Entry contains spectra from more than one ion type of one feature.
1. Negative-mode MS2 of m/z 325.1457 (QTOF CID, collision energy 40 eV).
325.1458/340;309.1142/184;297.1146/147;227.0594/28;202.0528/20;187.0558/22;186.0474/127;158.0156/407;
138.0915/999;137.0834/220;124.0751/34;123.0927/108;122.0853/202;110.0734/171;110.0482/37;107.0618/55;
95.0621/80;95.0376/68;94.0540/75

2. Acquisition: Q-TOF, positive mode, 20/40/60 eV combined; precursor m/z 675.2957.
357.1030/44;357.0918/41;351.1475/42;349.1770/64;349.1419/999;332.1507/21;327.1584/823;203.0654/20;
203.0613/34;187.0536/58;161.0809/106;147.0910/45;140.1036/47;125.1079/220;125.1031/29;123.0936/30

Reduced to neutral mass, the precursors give 326.1530 from 325.1457 as [M-H]-, 326.1532 from 675.2957 as [2M+Na]+.
Which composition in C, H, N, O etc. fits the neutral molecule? C13H22N6O2S
Annotated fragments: from the [M-H]- precursor, 309.1142 C12H17N6O2S-, 297.1146 C11H17N6O2S-, 137.0834 C6H9N4-, 122.0853 C7H10N2-, 110.0734 C5H8N3-
Structure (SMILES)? CCn1nc(C)c(S(=O)(=O)Nc2nc(C(C)C)nn2C)c1C
